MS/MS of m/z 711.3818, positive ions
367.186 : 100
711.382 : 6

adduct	[2M+Na]+
formula	C17H24N6O2
precursor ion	C34H48N12NaO4+
instrument	Bruker timsTOF Pro 2
collision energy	20 eV
ccs	250.9
